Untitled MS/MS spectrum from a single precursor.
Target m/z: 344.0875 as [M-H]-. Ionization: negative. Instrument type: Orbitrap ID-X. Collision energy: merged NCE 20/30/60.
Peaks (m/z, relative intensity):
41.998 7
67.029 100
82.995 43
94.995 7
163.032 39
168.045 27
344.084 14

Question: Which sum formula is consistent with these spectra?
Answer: C17H16FN3O2S
Question: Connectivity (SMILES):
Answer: COc1ccc(C(=O)NCC(c2cccs2)n2cccn2)cc1F
